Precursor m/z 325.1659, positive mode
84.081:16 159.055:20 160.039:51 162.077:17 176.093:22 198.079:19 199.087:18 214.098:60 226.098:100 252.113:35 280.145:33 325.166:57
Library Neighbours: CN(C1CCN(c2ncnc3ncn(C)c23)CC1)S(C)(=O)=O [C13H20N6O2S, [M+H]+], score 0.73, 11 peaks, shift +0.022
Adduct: [M+H]+
Neutral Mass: 324.1586
Formula: C18H20N4O2
Fragments: 280.145 C17H18N3O+, 252.113 C15H14N3O+, 226.098 C13H12N3O+, 214.098 C12H12N3O+, 198.079 C12H10N2O+
Diagnostic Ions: 84.081 = tetrahydropyridinium (piperidine type)
Rdbe: 11
Smiles: CCc1nc(N2CCC(C(N)=O)CC2)c2oc3ccccc3c2n1
Instrument: Orbitrap ID-X
Collision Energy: NCE 60%
